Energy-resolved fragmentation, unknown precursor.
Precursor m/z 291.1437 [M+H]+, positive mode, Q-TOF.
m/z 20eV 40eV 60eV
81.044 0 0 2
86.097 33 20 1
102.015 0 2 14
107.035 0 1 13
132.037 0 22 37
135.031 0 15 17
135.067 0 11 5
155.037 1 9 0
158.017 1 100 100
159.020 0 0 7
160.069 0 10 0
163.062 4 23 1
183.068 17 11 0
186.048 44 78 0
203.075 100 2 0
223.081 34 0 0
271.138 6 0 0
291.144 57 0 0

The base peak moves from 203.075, C7H9F2N4O+, at the lowest energy to 158.017, C5H2F2N3O+, at the highest.
- Empirical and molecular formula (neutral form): C12H17F3N4O
- What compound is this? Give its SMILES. CCn1ncc(NC(=O)NC(C)C2CC2)c1C(F)(F)F
- Which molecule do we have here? 3-[(1R)-1-cyclopropylethyl]-1-[1-ethyl-5-(trifluoromethyl)-1H-pyrazol-4-yl]urea
